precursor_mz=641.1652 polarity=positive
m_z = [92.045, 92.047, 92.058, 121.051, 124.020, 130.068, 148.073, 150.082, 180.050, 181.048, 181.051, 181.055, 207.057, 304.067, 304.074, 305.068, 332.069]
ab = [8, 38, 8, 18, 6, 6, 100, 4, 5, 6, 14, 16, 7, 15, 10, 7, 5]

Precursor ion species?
[2M+Na]+
Neutral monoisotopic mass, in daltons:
309.0871
Elemental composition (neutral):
C10H14F3N5OS
Notes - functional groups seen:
amide; thioether; pyrrolidine; trifluoromethyl
Enter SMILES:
FC(F)(F)Cn1nnnc1SC(C)C(=O)N1CCCC1
Instrument:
Bruker timsTOF Pro 2
Collision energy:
60 eV
Collision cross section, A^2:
232.8
